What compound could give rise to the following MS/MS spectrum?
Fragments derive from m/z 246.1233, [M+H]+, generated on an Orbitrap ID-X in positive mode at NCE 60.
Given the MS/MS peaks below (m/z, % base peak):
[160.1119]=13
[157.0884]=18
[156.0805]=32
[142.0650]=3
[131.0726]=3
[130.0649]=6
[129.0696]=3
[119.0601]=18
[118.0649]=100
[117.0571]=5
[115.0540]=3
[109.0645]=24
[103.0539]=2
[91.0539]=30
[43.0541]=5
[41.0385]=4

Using [M+H]+, the arithmetic 246.1233 - 1.0073 gives 245.1160 Da for M.
5 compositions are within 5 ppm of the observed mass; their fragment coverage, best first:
C13H15N3O2 -1.6 ppm, 100%
C5H17ClFN7O -2.8 ppm, 22%
C8H16ClN7 +1.8 ppm, 14%
Record: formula C13H15N3O2; mass accuracy -1.6 ppm; RDBE 8; chosen by fragment support.
My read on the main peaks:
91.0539 C7H7+, loss of C6H9N3O2
43.0541 C3H7+, loss of C10H9N3O2
41.0385 C3H5+, loss of C10H11N3O2
Cleaved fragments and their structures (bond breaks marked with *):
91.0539 *c1ccc(C)cc1
Here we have 1-(4-methylphenyl)-5-(propan-2-yl)-1H-1,2,3-triazole-4-carboxylic acid, C13H15N3O2, whose SMILES is Cc1ccc(-n2nnc(C(=O)O)c2C(C)C)cc1.
